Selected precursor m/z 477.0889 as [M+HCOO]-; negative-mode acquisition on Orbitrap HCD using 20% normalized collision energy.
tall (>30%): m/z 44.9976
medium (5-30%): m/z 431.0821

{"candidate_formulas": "C20H23Cl2FO5 (+0.1 ppm), C21H21ClN2O4S (-0.8 ppm), C11H18F6N4O5S (+1.1 ppm), C20H24ClF2O2PS (+3.6 ppm); 155 CHNOPSFCl formulas within 5 ppm", "formula": "C21H21ClN2O4S", "fragments": "431.0821 C21H20ClN2O4S-", "neutral_losses": "CH2O2 (formic acid from the adduct) to 431.0821", "groups": "amide; methoxy; benzene ring; thiazole; aryl chloride", "smiles": "COc1cc(C(=O)NCCc2csc(-c3ccc(Cl)cc3)n2)cc(OC)c1OC"}
